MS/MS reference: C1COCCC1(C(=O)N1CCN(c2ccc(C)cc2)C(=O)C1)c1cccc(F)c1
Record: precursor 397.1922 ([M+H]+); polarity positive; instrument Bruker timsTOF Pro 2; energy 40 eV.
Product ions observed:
109.0455 60
120.0814 21
121.0456 6
123.0612 29
134.0971 22
135.0612 38
146.0532 17
146.0971 5
149.0768 100
151.0560 6
151.0926 9
161.0768 63
162.0871 14
163.1236 17
179.0871 54
191.1183 54
CCS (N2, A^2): 190.2
